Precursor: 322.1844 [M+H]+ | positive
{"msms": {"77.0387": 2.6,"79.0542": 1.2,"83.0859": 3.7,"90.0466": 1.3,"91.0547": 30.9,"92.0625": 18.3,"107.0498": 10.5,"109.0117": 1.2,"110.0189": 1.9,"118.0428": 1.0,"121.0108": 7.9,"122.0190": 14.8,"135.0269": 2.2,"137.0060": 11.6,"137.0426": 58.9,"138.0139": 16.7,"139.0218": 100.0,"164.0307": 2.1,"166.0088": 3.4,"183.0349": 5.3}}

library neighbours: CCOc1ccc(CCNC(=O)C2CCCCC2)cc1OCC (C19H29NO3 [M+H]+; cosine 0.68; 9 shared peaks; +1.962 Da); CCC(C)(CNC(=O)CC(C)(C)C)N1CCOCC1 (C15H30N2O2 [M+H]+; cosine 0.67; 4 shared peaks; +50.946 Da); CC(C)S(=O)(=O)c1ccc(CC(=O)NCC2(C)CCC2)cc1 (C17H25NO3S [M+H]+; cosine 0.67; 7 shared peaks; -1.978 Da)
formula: C18H27NO2S
precursor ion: C18H28NO2S+
rdbe: 6
groups: amide; benzene ring
smiles: C1CCCC(C)(CNC(=O)Cc2ccc(S(C)=O)cc2)CC1
name: 2-(4-methanesulfinylphenyl)-N-[(1-methylcycloheptyl)methyl]acetamide
instrument: Bruker timsTOF Pro 2
collision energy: 60 eV
ccs: 190.6
